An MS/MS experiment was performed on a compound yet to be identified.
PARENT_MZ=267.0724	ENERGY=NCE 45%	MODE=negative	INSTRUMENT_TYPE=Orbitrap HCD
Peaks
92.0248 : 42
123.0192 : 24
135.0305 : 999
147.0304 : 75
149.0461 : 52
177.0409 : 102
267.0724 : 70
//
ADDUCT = [M-H]-
FRAGMENTS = 177.0409 C7H5N4O2-
FORMULA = C10H12N4O5
RDBE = 7
CLASS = Nucleosides, nucleotides, and analogues > Pyrazolo3,4-dpyrimidine glycosides
GROUPS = alcohol; pyrazole; pyrimidine
SMILES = OCC1OC(n2ncc3c(O)ncnc32)C(O)C1O
NAME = (2R,3S,4R,5R)-2-(hydroxymethyl)-5-(4-hydroxypyrazolo[3,4-d]pyrimidin-1-yl)oxolane-3,4-diol
